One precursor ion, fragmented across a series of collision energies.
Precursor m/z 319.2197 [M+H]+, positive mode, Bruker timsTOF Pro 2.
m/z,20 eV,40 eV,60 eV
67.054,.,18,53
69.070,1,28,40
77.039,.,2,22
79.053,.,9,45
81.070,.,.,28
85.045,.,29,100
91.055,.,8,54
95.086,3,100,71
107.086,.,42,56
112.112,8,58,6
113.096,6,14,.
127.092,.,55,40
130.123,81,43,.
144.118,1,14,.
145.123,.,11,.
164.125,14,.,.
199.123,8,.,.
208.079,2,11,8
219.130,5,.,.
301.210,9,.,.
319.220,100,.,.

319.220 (C16H29F2N2O2+) is most intense at low collision energy but is overtaken by 85.045 (C5H6F+) at high collision energy.
Fragments: 164.125 C8H16F2N+; 144.118 C8H15FN+; 130.123 C7H16NO+; 127.092 C8H12F+; 113.096 C7H13O+; 112.112 C7H14N+; 95.086 C7H11+; 85.045 C5H6F+
Formula: C16H28F2N2O2
Smiles: CC1CC(CNC(=O)NC(C)C2CCC(F)(F)CC2)C(C)O1
